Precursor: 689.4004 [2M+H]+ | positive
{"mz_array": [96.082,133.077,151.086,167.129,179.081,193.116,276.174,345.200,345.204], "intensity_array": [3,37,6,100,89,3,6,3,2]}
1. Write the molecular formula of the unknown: C17H24N6O2
2. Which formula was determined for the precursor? C34H49N12O4+
3. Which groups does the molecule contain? amide, piperidine, pyrazole
4. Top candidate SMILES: O=C(c1c[nH]nc1C1CCOCC1)N1CCCC(Cn2ccnn2)C1
5. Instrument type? Bruker timsTOF Pro 2
6. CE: 60 eV
7. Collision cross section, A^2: 264.3
